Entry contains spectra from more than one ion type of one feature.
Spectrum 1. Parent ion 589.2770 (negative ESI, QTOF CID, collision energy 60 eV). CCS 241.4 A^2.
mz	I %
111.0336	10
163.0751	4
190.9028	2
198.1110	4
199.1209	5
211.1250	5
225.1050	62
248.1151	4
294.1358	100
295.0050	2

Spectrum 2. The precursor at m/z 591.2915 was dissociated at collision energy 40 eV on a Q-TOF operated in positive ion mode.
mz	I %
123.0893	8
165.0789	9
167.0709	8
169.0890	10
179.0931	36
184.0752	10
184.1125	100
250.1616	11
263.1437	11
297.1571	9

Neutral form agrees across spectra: 295.1421 from 589.2770 as [2M-H]-, 295.1421 from 591.2915 as [2M+H]+.
- Proposed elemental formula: C16H17N5O
- Peak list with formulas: from the [2M-H]- precursor, 294.1358 C16H16N5O-, 225.1050 C14H13N2O-, 211.1250 C14H15N2-
- Known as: 2-[1-(1H-1,2,3-triazole-4-carbonyl)piperidin-2-yl]-1H-indole
- Deduced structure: O=C(c1c[nH]nn1)N1CCCCC1c1cc2ccccc2[nH]1
